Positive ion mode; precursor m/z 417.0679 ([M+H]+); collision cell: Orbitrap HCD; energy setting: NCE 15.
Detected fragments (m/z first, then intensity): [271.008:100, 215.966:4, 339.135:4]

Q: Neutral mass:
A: 416.0596
Q: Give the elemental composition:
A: C17H17BrN6O2
Q: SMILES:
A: O=C(c1ccc(Br)o1)N1CCN(Cc2nnnn2-c2ccccc2)CC1
